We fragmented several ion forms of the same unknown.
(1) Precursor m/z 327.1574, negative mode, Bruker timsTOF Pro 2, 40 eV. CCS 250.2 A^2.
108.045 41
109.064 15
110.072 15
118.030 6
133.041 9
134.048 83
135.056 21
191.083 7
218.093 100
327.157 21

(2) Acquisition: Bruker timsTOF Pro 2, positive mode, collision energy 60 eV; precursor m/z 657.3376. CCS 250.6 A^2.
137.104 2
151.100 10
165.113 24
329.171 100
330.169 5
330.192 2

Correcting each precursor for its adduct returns 328.1647 from 327.1574 as [M-H]-, 328.1652 from 657.3376 as [2M+H]+.
Elemental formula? C16H20N6O2. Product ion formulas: from the [M-H]- precursor, 218.093 C11H12N3O2-; 135.056 C7H7N2O-; 133.041 C7H5N2O-; 110.072 C5H8N3-; 108.045 C6H6NO-. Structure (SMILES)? CCc1nnc2n1CCN(CC(=O)Nc1oc(C)c(C)c1C#N)C2.
